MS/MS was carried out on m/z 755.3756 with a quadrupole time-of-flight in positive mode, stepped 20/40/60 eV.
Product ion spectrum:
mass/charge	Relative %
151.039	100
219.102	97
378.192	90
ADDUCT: [2M+H]+
NEUTRAL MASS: 377.1838
FORMULA: C20H27NO6
FRAGMENTS: 378.192 C20H28NO6+, 219.102 C13H15O3+, 151.039 C8H7O3+
SMILES: COc1cc(C(=O)N(CC(=O)O)C2CCOCC2)ccc1OC1CCCC1
